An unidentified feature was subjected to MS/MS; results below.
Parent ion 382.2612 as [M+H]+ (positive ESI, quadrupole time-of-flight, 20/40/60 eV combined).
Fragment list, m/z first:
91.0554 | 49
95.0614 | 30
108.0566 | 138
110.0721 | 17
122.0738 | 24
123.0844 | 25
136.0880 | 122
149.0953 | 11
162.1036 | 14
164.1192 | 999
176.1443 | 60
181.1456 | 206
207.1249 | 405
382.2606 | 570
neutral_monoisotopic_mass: 381.2529
Major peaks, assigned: 207.1249 C10H15N4O+, 181.1456 C9H17N4+, 176.1443 C12H18N+, 164.1192 C9H14N3+, 136.0880 C7H10N3+, 108.0566 C5H6N3+, 95.0614 C5H7N2+, 91.0554 C7H7+
Give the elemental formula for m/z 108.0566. C5H6N3+
Molecular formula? C22H31N5O
List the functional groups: aniline nitrogen; urea; benzene ring; piperidine; pyrazole
Give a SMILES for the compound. Cn1cc(N2CCCC(NC(=O)NCC3(Cc4ccccc4)CCC3)C2)cn1
